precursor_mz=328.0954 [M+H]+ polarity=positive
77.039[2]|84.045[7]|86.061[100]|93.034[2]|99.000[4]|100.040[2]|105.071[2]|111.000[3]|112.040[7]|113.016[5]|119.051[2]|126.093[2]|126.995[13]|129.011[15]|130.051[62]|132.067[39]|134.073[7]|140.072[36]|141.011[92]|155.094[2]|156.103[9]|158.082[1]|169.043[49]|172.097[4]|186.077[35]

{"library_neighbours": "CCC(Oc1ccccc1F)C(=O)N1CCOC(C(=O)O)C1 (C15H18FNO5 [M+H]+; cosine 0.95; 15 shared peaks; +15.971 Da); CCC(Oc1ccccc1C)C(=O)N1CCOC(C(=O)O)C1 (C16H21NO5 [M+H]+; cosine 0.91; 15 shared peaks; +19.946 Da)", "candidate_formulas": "C15H18ClNO5 (+2.4 ppm), C10H19Cl2F4N3 (-3.3 ppm), C6H17ClF3N7OS (+7.7 ppm); 65 CHNOPSFCl formulas within 10 ppm", "formula": "C15H18ClNO5", "precursor_ion": "C15H19ClNO5+", "fragments": "186.077 C8H12NO4+, 169.043 C9H10ClO+, 141.011 C7H6ClO+, 140.072 C7H10NO2+, 132.067 C5H10NO3+, 130.051 C5H8NO3+, 129.011 C6H6ClO+, 86.061 C4H8NO+", "smiles": "CCC(Oc1ccccc1Cl)C(=O)N1CCOC(C(=O)O)C1", "instrument": "Bruker timsTOF Pro 2", "collision_energy": "40 eV", "ccs": "168.4"}
